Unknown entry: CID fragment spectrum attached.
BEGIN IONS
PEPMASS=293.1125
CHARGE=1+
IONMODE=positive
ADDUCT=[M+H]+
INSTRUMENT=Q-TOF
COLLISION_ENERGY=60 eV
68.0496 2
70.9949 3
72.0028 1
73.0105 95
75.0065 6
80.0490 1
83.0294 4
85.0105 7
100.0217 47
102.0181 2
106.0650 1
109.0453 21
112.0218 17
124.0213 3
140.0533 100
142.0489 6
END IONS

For [M+H]+ the neutral molecule weighs 293.1125 - 1.0073 = 292.1052.
Elemental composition C15H17FN2OS (+2.3 ppm, RDBE 8), picked from 39 formulas within 10 ppm.
Fragment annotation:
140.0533 C7H10NS+, loss of C8H8FNO
109.0453 C7H6F+, loss of C8H12N2OS; fluorobenzyl
100.0217 C4H6NS+, loss of C11H12FNO
Portions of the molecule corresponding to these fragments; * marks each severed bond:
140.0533 *C(C)(C)c1ncc(C)s1
109.0453 *Cc1ccc(F)cc1
100.0217 *c1ncc(C)s1
These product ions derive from Cc1cnc(C(C)(C)NC(=O)Cc2ccc(F)cc2)s1, molecular formula C15H17FN2OS.
